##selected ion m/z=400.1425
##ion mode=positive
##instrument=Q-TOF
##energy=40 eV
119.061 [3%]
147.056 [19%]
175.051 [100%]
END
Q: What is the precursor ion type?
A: [M+H]+
Q: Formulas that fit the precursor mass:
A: C21H22ClN3O3 (+0.6 ppm), C17H20F3N5OS (+2.9 ppm), C11H25F3N3O7P (-7.5 ppm); 135 CHNOPSFCl formulas within 10 ppm
Q: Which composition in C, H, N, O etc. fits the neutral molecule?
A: C21H22ClN3O3
Q: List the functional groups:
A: amide, benzene ring, imidazole, aryl chloride
Q: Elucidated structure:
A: c12cc(C(=O)NCC3(c4ccccc4Cl)CCOCC3)ccc1[nH]c(=O)n2C
